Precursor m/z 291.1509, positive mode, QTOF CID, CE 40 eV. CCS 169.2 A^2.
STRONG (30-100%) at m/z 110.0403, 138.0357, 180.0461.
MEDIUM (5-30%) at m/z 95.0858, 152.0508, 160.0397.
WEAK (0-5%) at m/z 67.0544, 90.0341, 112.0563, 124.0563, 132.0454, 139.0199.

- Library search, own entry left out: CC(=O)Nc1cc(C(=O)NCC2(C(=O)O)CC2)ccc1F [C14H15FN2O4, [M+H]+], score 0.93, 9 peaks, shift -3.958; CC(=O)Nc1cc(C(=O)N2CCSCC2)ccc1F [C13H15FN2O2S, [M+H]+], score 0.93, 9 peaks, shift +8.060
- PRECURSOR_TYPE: [M+H-CH3OH]+
- Write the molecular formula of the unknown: C17H23FN2O3
- Title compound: 3-acetamido-4-fluoro-N-(3-methoxy-2,2,3-trimethylcyclobutyl)benzamide
- Proposed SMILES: COC1(C)CC(NC(=O)c2ccc(F)c(NC(C)=O)c2)C1(C)C
